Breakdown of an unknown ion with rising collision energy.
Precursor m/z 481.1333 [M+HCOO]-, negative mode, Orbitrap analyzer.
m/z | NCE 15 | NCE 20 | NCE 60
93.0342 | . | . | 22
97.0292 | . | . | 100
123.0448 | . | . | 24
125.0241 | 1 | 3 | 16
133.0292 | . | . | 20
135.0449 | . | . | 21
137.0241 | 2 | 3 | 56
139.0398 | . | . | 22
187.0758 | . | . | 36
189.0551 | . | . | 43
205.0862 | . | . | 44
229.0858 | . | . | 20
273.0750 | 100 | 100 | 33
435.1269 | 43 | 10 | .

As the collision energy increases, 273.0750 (C15H13O5-) gives way to 97.0292 (C5H5O2-) as the dominant ion.
1. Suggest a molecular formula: C21H24O10
2. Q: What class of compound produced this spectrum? Flavonoid glycosides
3. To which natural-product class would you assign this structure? Shikimates and Phenylpropanoids; Flavonoids; Flavan-3-ols
4. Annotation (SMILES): OCC1OC(Oc2cc(O)c3c(c2)OC(c2ccc(O)cc2)C(O)C3)C(O)C(O)C1O
